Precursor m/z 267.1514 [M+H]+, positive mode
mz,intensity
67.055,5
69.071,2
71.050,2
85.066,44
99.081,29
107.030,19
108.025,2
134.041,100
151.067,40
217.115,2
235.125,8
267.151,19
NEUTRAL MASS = 266.1431
FORMULA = C14H19FN2O2
FRAGMENTS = 151.067 C8H8FN2+; 134.041 C8H5FN+; 85.066 C5H9O+
SMILES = COCC(C)(CCO)NCc1cc(C#N)ccc1F
NAME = 4-fluoro-3-{[(4-hydroxy-1-methoxy-2-methylbutan-2-yl)amino]methyl}benzonitrile
INSTRUMENT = Bruker timsTOF Pro 2
COLLISION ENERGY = 20/40/60 eV combined
